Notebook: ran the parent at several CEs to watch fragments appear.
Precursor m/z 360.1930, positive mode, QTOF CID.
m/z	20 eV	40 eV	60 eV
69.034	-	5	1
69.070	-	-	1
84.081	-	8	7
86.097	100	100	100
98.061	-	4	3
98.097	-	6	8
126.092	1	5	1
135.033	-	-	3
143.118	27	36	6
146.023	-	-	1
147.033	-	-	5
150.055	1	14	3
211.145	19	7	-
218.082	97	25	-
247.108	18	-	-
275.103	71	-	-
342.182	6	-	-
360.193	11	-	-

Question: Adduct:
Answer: [M+H]+
Question: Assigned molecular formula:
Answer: C19H25N3O4
Question: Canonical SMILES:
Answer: COc1cc(C#N)ccc1OCCCC(=O)NCC(=O)N1CCCCC1
